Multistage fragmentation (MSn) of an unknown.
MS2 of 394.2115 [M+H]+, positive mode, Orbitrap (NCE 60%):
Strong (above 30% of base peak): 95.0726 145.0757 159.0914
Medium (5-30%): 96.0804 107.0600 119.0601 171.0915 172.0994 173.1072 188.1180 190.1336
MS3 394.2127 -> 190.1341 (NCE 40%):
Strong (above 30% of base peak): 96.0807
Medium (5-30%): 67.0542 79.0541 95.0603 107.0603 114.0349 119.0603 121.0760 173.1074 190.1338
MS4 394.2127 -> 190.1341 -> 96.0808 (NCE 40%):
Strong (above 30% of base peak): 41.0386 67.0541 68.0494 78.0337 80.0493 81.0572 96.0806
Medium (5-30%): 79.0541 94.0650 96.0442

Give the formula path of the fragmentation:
C23H28N3O3+ -(C12H12O3)-> C11H16N3+ -(C5H6N2)-> C6H10N+
1. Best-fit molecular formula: C23H27N3O3
2. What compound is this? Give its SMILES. CC1(C)Cc2cccc(OCC(=O)N3CCC4CN(c5ccccn5)CC43)c2O1
